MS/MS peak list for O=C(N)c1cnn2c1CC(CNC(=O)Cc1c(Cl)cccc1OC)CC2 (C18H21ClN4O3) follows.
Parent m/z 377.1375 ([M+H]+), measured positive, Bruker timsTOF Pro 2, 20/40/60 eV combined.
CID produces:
- 106.0655 (6);
- 125.0159 (14);
- 155.0258 (16);
- 161.0713 (58);
- 178.0977 (6);
- 179.0819 (6);
- 342.1001 (23);
- 360.1115 (100)
CCS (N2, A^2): 182.9
